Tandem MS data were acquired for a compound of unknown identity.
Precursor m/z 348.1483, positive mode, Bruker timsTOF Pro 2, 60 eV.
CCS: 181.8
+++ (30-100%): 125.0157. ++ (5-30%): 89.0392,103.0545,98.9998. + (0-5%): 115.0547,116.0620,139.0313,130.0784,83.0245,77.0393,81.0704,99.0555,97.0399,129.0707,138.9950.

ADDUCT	[M+H]+
NEUTRAL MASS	347.1401
PRECURSOR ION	C18H23ClN3O2+
FRAGMENTS	125.0157 C7H6Cl+, 103.0545 C8H7+, 89.0392 C7H5+
FORMULA	C18H22ClN3O2
SMILES	Cc1nnc(CC(=O)NCC2(c3ccccc3Cl)CCCCC2)o1
